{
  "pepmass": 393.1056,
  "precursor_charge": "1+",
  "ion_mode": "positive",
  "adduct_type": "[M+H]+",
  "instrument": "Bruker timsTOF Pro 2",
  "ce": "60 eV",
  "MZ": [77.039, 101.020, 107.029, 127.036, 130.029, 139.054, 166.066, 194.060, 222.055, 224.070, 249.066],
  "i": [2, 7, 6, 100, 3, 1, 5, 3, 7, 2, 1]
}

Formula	C22H14F2N2O3
Smiles	O=C(NCc1cc(F)ccc1F)c1cccc(N2C(=O)c3ccccc3C2=O)c1
